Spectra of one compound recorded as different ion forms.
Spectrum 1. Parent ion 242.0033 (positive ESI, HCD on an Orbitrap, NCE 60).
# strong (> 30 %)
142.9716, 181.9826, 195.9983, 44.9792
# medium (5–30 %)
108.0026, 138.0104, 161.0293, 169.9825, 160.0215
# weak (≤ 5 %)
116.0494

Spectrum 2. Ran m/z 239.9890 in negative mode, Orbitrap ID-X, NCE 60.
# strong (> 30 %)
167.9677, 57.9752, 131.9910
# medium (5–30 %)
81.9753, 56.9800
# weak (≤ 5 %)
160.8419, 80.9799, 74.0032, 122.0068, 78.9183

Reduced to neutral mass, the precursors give 240.9960 from 242.0033 as [M+H]+; 240.9963 from 239.9890 as [M-H]-.
1. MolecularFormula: C10H8ClNO2S
2. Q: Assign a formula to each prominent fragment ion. from the [M-H]- precursor, 167.9677 C7H3ClNS-; 131.9910 C7H2NS-
3. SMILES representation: O=C(O)CCc1nc2cc(Cl)ccc2s1
